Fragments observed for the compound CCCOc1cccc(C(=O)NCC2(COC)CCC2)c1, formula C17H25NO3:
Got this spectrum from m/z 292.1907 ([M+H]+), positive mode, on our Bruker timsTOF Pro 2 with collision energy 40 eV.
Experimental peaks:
77.039  3
79.055  4
81.071  3
91.055  4
93.034  35
95.050  9
107.050  2
121.029  71
135.082  29
153.092  3
163.077  100
